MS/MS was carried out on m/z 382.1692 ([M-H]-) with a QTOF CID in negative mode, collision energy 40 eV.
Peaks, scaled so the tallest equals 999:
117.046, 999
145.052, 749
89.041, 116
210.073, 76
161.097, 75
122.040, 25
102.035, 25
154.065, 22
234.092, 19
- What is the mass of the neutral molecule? 383.1758
- Which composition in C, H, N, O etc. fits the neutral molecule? C20H22FN5O2
- Annotated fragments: 145.052 C7H5N4-
- Identify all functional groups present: amide; methoxy; benzene ring; aryl fluoride
- Annotated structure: COCc1cc(F)ccc1NC(=O)C(C(C)C)n1nnc(-c2ccccc2)n1
- Name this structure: N-[4-fluoro-2-(methoxymethyl)phenyl]-3-methyl-2-(5-phenyl-2H-1,2,3,4-tetrazol-2-yl)butanamide
